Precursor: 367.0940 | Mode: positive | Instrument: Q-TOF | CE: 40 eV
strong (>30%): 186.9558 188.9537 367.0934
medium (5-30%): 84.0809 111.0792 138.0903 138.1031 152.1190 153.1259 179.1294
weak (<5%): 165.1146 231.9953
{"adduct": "[M+H]+", "formula": "C16H20BrFN4", "smiles": "CC(C)Cc1nnc2n1CCN(Cc1ccc(Br)c(F)c1)C2"}
